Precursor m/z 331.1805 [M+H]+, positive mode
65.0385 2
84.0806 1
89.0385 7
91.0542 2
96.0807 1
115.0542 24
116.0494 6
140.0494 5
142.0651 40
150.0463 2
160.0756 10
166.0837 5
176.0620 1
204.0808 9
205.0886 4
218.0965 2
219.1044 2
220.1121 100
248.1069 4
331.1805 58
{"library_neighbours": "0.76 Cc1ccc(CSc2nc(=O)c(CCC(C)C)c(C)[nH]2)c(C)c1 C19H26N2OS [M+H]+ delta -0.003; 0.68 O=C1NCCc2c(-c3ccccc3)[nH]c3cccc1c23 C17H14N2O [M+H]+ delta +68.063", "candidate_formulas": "C22H22N2O (0.0 ppm), C11H27FN4O4S (-1.5 ppm), C16H27ClF4 (-1.6 ppm); 18 CHNOPSFCl formulas within 5 ppm", "formula": "C22H22N2O", "fragments": "248.1069 C17H14NO+, 220.1121 C16H14N+, 204.0808 C15H10N+, 142.0651 C10H8N+, 140.0494 C10H6N+", "smiles": "Cc1ccc2nc(-c3ccccc3)cc(C(=O)N3CCCCC3)c2c1", "instrument": "Orbitrap ID-X, MSn scans merged into one pseudo-MS2", "collision_energy": "stepped or merged NCE 20/40/60"}
